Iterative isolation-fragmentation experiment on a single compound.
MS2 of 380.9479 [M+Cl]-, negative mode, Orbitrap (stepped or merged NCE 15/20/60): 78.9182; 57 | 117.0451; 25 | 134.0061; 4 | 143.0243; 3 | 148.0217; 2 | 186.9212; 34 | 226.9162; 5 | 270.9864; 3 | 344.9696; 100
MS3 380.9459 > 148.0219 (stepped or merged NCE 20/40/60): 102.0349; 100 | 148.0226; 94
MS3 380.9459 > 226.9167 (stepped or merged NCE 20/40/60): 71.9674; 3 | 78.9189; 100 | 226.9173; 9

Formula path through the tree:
C15H11BrClN2OS- -(C7H5BrClNO)-> C8H6NS-
C15H11BrClN2OS- -(C7H7ClN2)-> C8H4BrOS-
{"formula": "C15H11BrN2OS", "smiles": "c1cc(C#N)ccc1NC(=O)CSc1ccc(Br)cc1"}
